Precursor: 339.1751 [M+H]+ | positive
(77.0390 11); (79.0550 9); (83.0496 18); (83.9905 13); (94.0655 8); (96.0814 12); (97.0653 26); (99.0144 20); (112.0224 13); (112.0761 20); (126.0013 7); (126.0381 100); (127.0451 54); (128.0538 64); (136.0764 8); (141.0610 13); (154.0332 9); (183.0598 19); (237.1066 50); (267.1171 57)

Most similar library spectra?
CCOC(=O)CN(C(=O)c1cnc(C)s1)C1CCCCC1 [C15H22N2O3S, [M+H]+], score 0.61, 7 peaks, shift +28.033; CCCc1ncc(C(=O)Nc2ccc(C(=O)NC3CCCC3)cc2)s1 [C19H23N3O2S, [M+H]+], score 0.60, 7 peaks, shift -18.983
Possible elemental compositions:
C17H26N2O3S (+4.2 ppm), C12H24F2N6OS (-6.5 ppm), C18H19FN6 (+6.8 ppm), C22H26OS (-7.7 ppm); 41 CHNOPSFCl formulas within 10 ppm
Assigned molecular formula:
C17H26N2O3S
Annotated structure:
CCCc1ncc(C(=O)N2CCC3(CC2)C(O)CC3OCC)s1
Which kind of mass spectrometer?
Bruker timsTOF Pro 2
Collision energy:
60 eV
